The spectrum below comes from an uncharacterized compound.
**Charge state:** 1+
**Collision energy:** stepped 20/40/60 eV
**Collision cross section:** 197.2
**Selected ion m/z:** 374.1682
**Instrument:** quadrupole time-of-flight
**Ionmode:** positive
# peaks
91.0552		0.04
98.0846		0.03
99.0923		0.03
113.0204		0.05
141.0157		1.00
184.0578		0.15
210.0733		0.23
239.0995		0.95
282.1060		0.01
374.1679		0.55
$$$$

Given [M+H]+, one obtains M = 374.1682 - 1.0073 = 373.1609 Da.
Elemental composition C20H21F2N3O2 (+2.0 ppm, RDBE 11), picked from 76 formulas within 10 ppm.
Reading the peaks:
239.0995 C12H13F2N2O+, loss of C8H9NO
210.0733 C11H10F2NO+, loss of C9H12N2O
184.0578 C9H8F2NO+, loss of C11H14N2O
141.0157 C7H3F2O+, loss of C13H19N3O
113.0204 C6H3F2+, loss of C14H19N3O2
Bond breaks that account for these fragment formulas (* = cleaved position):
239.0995 *CN1CCN(C(=O)c2c(F)cccc2F)CC1
210.0733 *CCN(CC*)C(=O)c1c(F)cccc1F
141.0157 *C(=O)c1c(F)cccc1F
113.0204 *c1c(F)cccc1F
The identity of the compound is c1(F)cccc(F)c1C(=O)N1CCN(CC(=O)NCc2ccccc2)CC1, formula C20H21F2N3O2.
